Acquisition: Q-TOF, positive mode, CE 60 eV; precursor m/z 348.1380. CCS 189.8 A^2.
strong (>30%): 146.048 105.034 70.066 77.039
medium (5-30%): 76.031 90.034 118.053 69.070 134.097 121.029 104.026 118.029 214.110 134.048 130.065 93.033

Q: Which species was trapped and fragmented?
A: [M+H]+
Q: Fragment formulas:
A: 214.110 C13H14N2O+, 146.048 C8H6N2O+, 118.053 C7H6N2+, 118.029 C7H4NO+, 77.039 C6H5+, 76.031 C6H4+, 70.066 C4H8N+, 69.070 C5H9+
Q: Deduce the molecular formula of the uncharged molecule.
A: C17H21N3O3S
Q: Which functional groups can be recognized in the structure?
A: sulfonamide, benzene ring, pyrrolidine
Q: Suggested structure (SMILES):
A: C=CC(C)(C)c1nnc(-c2cccc(S(=O)(=O)N3CCCC3)c2)o1
Q: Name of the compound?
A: 2-(2-methylbut-3-en-2-yl)-5-[3-(pyrrolidine-1-sulfonyl)phenyl]-1,3,4-oxadiazole
